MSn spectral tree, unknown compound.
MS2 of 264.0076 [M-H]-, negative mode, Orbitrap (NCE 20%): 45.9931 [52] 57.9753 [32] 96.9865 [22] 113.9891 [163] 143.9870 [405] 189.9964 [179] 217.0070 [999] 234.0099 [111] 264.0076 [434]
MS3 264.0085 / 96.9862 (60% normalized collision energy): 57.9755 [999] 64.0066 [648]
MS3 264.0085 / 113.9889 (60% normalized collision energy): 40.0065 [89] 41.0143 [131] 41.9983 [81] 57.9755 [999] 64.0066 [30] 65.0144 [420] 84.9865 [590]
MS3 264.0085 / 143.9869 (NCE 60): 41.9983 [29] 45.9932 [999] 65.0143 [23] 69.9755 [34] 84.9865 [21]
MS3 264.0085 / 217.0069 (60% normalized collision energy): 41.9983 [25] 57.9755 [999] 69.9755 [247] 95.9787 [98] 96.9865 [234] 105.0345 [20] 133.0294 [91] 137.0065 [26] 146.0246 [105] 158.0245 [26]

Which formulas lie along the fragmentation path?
C10H6N3O4S-, minus C7H5NO4 gives C3HN2S-
C10H6N3O4S-, minus C7H4NO3 gives C3H2N2OS-
C10H6N3O4S-, minus C7H4O2 gives C3H2N3O2S-
C10H6N3O4S-, minus HNO2 gives C10H5N2O2S-
1. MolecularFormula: C10H7N3O4S
2. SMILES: O=C(Nc1ncc([N+](=O)[O-])s1)c1ccccc1O
3. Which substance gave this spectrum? Tizoxanide
